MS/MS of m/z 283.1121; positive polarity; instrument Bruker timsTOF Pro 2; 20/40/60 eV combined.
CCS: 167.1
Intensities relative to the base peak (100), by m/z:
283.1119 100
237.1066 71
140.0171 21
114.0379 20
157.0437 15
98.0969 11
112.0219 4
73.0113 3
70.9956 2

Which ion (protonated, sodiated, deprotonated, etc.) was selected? [M+H]+. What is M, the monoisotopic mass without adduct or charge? 282.1038. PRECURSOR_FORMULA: C13H19N2O3S+. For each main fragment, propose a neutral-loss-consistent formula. 237.1066 C12H17N2OS+, 157.0437 C6H9N2OS+, 140.0171 C6H6NOS+, 114.0379 C5H8NS+, 112.0219 C5H6NS+, 98.0969 C6H12N+. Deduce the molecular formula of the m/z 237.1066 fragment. C12H17N2OS+. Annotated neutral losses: CH2O2 (formic acid (or H2O + CO)) to 237.1066. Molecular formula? C13H18N2O3S. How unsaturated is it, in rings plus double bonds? 6. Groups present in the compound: carboxylic acid; amide; thiazole. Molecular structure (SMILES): Cc1nc(C)c(C(=O)NC2(C(=O)O)CCCCC2)s1.
